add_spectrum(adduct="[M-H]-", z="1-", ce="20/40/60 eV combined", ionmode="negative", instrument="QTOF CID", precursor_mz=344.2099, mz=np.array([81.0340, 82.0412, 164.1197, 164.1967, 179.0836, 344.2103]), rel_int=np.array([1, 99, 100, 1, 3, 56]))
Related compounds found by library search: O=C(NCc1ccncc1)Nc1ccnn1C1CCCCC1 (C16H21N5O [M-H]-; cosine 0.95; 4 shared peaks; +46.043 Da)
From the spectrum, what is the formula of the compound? C18H27N5O2
Please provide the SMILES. O=C(NCC1CC(=O)N(C2CC2)C1)Nc1ccnn1C1CCCCC1
